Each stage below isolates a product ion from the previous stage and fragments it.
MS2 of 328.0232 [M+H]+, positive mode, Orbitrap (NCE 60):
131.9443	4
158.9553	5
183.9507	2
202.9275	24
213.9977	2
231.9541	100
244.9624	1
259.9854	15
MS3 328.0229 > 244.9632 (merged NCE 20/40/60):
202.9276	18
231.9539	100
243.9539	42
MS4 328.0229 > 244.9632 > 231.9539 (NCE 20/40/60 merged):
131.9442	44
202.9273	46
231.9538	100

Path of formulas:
C11H15BrN5S+ -(C4H7N2)-> C7H8BrN3S+ -(CH)-> C6H7BrN3S+
Q: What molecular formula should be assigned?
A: C11H14BrN5S
Q: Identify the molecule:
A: 5-bromo-N-[3-(1H-imidazol-1-yl)propyl]-2-(methylsulfanyl)pyrimidin-4-amine
Q: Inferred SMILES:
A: c1cn(CCCNc2nc(SC)ncc2Br)cn1
